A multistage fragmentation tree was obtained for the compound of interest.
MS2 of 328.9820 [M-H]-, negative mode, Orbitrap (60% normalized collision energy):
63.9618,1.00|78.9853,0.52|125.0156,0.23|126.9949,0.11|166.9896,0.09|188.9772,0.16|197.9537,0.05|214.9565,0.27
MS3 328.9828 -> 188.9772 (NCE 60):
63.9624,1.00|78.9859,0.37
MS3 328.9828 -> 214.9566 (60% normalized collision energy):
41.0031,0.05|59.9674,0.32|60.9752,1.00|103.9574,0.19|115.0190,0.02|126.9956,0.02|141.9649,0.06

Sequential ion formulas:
C12H10ClN2O3S2- -(C4H6N2S)-> C8H4ClO3S-
- Composition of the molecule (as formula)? C12H11ClN2O3S2
- Assigned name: 2-[(4-chlorophenyl)sulfonyl]-N-(4-methyl-1,3-thiazol-2-yl)acetamide
- Give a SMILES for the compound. Cc1csc(NC(=O)CS(=O)(=O)c2ccc(Cl)cc2)n1
